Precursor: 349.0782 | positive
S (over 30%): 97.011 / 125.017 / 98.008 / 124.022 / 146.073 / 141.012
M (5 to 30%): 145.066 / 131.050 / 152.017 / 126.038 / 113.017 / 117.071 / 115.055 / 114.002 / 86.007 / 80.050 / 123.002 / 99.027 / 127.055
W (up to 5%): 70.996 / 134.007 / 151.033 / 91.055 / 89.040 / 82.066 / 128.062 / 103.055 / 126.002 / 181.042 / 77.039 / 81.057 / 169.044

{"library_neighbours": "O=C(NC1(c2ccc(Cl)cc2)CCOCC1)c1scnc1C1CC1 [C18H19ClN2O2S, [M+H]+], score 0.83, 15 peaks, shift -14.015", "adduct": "[M+H]+", "neutral_mass": "348.0699", "candidate_formulas": "C17H17ClN2O2S (+2.9 ppm), C10H16F3N2O6P (+3.2 ppm), C18H12N4O2S (+8.1 ppm), C11H22Cl2N2O4S (+9.2 ppm); 117 CHNOPSFCl formulas within 10 ppm", "formula": "C17H17ClN2O2S", "fragments": "145.066 C10H9O+; 141.012 C5H5N2OS+; 125.017 C5H5N2S+; 124.022 C6H6NS+; 98.008 C4H4NS+", "smiles": "O=C(NC1CCCOc2cc(Cl)ccc21)c1scnc1C1CC1", "instrument": "Bruker timsTOF Pro 2", "collision_energy": "60 eV", "ccs": "183.2"}
